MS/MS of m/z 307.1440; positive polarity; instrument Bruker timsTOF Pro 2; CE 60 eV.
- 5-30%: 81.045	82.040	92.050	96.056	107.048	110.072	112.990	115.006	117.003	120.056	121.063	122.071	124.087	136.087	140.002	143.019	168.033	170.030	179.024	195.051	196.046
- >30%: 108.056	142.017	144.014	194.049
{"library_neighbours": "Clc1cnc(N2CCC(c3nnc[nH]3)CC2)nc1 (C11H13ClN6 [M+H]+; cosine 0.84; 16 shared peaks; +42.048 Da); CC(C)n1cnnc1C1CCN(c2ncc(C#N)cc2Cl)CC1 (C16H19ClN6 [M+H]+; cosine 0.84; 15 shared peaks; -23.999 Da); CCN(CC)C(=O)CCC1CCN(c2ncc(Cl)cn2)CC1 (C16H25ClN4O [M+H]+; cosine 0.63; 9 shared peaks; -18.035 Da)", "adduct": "[M+H]+", "neutral_mass": "306.1360", "formula": "C14H19ClN6", "precursor_ion": "C14H20ClN6+", "fragments": "194.049 C9H9ClN3+; 168.033 C7H7ClN3+; 142.017 C5H5ClN3+; 136.087 C7H10N3+; 115.006 C4H4ClN2+; 112.990 C4H2ClN2+; 108.056 C5H6N3+; 107.048 C5H5N3+", "smiles": "CC(C)n1cnnc1C1CCN(c2ncc(Cl)cn2)CC1"}
